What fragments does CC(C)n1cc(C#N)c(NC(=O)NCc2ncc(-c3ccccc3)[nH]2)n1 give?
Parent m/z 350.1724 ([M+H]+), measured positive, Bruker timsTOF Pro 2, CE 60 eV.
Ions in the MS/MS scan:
#M/Z	RA	annotation
77.039	7	C6H5+
103.055	100
104.052	21
107.035	2	C4H3N4+
109.051	5	C4H5N4+
116.050	5
117.058	10
130.066	14
135.031	34	C5H3N4O+
140.050	3	C10H6N+
152.057	47	C5H6N5O+
157.077	66	C10H9N2+
Collision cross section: 190.5
